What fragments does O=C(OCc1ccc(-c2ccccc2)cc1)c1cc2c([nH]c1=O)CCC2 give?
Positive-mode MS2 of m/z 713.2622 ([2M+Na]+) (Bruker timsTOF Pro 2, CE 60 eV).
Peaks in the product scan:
#m/z RA Ion
167.086 33.4 C13H11+
184.035 6.5 C9H7NNaO2+
184.040 3.4
368.127 100.0 C22H19NNaO3+
CCS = 257.1
